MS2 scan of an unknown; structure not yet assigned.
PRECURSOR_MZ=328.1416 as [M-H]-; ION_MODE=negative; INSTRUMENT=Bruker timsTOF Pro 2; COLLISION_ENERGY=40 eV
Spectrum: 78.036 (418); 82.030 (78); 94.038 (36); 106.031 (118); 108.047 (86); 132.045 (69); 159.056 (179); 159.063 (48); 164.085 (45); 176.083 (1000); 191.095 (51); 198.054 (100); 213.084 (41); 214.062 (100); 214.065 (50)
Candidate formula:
C16H19N5O3
Which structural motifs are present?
amide; lactam; methoxy; pyridine; pyrazole
Assigned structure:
c1cc(C2NC(=O)CCC2NC(=O)c2cccnc2OC)n(C)n1
Library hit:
2-methoxy-N-[(2R,3R)-2-(1-methyl-1H-pyrazol-5-yl)-6-oxopiperidin-3-yl]pyridine-3-carboxamide
